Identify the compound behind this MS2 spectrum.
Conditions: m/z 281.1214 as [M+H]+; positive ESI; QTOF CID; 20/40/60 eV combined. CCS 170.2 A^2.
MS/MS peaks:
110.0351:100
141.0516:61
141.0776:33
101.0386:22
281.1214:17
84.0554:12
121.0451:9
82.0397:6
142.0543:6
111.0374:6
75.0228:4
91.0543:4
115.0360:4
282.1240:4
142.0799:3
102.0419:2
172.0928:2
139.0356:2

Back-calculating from [M+H]+, 281.1214 - 1.0073 yields a neutral mass of 280.1141 Da.
Of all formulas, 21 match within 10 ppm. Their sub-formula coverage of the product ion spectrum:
C5H16ClF3N8 +1.0 ppm, 64%
C13H14F2N4O +2.0 ppm, 94%
C10H15F3N4O2 -2.1 ppm, 81%
With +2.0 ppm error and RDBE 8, C13H14F2N4O fits the fragments better than the alternatives.
Key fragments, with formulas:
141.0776 C5H9N4O+, loss of C8H6F2
141.0516 C8H7F2+, loss of C5H8N4O
121.0451 C8H6F+, loss of C5H9FN4O
110.0351 C4H4N3O+, loss of C9H11F2N
101.0386 C8H5+, loss of C5H10F2N4O
84.0554 C3H6N3+, loss of C10H9F2NO
82.0397 C3H4N3+, loss of C10H11F2NO
Formula C13H14F2N4O - structure [nH]1cc(NC(=O)N(C)C(C)c2ccc(F)c(F)c2)cn1.
